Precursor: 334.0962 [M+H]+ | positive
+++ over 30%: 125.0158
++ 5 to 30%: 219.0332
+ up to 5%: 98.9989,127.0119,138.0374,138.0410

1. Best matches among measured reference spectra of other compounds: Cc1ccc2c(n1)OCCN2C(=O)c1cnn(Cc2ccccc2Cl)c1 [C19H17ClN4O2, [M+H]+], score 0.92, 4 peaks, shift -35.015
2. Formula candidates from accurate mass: C12H9F2N9O (-2.7 ppm), C16H16ClN3O3 (+2.7 ppm), C11H22ClFNO5P (-5.7 ppm), C13H17ClF5NO (-8.9 ppm); 75 CHNOPSFCl formulas within 10 ppm
3. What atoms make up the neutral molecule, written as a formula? C16H16ClN3O3
4. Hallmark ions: 125.0158 = chlorobenzyl
5. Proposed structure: O=C(NC1(C(=O)O)CCC1)c1cnn(Cc2ccccc2Cl)c1
6. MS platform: Bruker timsTOF Pro 2
7. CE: 40 eV
8. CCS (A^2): 180.9
